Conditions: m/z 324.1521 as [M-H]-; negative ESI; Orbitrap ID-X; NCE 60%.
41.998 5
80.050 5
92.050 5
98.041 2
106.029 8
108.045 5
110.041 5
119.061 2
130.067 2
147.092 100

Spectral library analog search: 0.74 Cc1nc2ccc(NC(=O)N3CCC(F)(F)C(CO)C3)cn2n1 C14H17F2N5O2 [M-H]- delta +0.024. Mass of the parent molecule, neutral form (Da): 325.1602. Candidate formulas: C11H22ClF2N7 (+0.1 ppm), C10H23N5O7 (-1.1 ppm), C16H21F2N3O2 (-2.5 ppm), C11H27N5O2S2 (-3.8 ppm), C9H21F2N9S (-4.6 ppm); 15 CHNOPSFCl formulas within 5 ppm. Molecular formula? C16H21F2N3O2. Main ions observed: 147.092 C9H11N2-, 108.045 C6H6NO-, 41.998 CNO-. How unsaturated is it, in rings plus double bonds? 7. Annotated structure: O=C(Nc1cnc2c(c1)CCCC2)N1CCC(F)(F)C(CO)C1.
